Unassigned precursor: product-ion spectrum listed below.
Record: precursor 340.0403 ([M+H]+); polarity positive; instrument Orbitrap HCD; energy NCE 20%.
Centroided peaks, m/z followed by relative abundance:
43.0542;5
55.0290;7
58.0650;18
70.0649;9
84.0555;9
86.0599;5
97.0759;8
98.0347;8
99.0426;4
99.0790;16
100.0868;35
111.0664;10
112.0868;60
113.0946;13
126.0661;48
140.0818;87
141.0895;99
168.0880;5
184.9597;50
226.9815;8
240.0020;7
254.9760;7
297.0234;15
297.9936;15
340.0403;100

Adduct [M+H]+ -> M = 340.0403 - 1.0073 = 339.0330 Da
The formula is C12H14BrN5O2 (-0.2 ppm, RDBE 8).
Peak-by-peak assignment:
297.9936 C9H9BrN5O2+, loss of propene (C3H6)
184.9597 C7H6BrO+, loss of C5H9N5O
168.0880 C6H10N5O+, loss of C6H5BrO
111.0664 C4H7N4+, loss of C8H8BrNO2
43.0542 C3H7+, loss of C9H8BrN5O2
Which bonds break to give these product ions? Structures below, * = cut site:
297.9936 *n1nnnc1NC(=O)COc1ccc(Br)cc1
184.9597 *COc1ccc(Br)cc1
168.0880 *CC(=O)Nc1nnnn1CCC
111.0664 *c1nnnn1CCC
Annotated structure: 2-(4-bromophenoxy)-N-(1-propyl-1H-tetraazol-5-yl)acetamide (C12H14BrN5O2), c1cc(Br)ccc1OCC(=O)Nc1nnnn1CCC
